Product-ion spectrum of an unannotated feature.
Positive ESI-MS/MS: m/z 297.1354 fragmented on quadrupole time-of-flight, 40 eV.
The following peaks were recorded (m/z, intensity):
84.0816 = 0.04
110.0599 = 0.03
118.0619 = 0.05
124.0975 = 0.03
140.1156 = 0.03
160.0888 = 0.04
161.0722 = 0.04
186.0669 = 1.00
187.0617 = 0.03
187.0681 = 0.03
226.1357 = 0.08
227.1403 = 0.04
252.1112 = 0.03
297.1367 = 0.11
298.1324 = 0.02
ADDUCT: [M+H-CH3OH]+
NEUTRAL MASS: 328.1535
PRECURSOR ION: C16H17N4O2+
FRAGMENTS: 226.1357 C14H16N3+; 186.0669 C10H8N3O+; 84.0816 C5H10N+
FORMULA: C17H20N4O3
RDBE: 10
GROUPS: amide; methoxy; carbamate; benzene ring; imidazole
SMILES: c1cnc(-c2ccc(NC(=O)C3(NC(=O)OC)CCCC3)cc2)[nH]1
NAME: methyl N-(1-{[4-(1H-imidazol-2-yl)phenyl]carbamoyl}cyclopentyl)carbamate
